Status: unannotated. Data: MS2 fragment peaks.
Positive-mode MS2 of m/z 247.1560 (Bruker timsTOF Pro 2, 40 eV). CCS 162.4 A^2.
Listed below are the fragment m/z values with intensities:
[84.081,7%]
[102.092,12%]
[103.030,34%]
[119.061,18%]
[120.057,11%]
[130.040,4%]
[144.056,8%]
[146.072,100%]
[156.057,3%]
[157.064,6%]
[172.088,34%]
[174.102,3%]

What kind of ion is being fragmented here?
[M+H]+
Mass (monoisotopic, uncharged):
246.1481
Top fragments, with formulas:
172.088 C10H10N3+; 146.072 C8H8N3+; 119.061 C7H7N2+; 103.030 C6H3N2+; 102.092 C5H12NO+
Formula:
C13H18N4O
Propose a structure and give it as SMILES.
N#Cc1ccnc(N2CCN(CCCO)CC2)c1
